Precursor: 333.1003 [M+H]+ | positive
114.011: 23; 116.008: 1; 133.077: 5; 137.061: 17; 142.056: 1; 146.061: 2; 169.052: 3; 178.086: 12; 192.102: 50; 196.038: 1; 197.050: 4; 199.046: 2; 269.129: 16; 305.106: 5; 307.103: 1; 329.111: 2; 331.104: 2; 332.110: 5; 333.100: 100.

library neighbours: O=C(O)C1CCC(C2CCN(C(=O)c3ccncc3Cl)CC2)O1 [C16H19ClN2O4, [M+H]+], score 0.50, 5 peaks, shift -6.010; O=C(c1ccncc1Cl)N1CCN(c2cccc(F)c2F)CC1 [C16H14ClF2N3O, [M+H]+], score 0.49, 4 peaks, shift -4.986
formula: C17H17ClN2O3
fragments: 305.106 C16H18ClN2O2+; 269.129 C16H17N2O2+; 192.102 C11H14NO2+; 178.086 C10H12NO2+; 169.052 C8H10ClN2+; 137.061 C8H9O2+; 133.077 C8H9N2+; 114.011 C5H5ClN+
smiles: c1(C(=O)N(Cc2ccc(O)c(OC)c2)C2CC2)ccncc1Cl
instrument: Bruker timsTOF Pro 2
collision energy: 20 eV
ccs: 174.5
